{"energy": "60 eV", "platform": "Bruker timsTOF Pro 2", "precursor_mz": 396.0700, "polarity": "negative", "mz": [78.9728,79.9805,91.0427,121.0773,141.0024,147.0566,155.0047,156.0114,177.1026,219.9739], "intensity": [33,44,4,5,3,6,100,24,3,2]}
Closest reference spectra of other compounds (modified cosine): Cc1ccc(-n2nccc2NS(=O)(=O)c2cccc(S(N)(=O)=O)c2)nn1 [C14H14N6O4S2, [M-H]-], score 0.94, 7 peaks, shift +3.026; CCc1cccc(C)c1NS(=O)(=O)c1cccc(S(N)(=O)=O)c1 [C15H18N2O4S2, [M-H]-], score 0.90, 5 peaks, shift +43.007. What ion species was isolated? [M-H]-. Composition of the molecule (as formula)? C16H19N3O5S2. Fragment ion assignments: 155.0047 C6H5NO2S-; 147.0566 C8H7N2O-; 121.0773 C7H9N2-; 79.9805 H2NO2S-; 78.9728 HNO2S-. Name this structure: N-[2-methyl-3-(3-sulfamoylbenzenesulfonamido)phenyl]propanamide. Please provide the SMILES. CCC(=O)Nc1cccc(NS(=O)(=O)c2cccc(S(N)(=O)=O)c2)c1C.
